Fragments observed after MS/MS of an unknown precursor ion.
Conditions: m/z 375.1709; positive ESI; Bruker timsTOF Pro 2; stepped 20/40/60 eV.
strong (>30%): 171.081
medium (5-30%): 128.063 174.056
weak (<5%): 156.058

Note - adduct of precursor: [M+H]+
Candidate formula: C23H22N2O3
Name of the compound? N-[(6-methoxynaphthalen-2-yl)methyl]-N-methyl-2-oxo-1,2,3,4-tetrahydroquinoline-6-carboxamide
Putative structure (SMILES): COc1ccc2cc(CN(C)C(=O)c3ccc4c(c3)CCC(=O)N4)ccc2c1
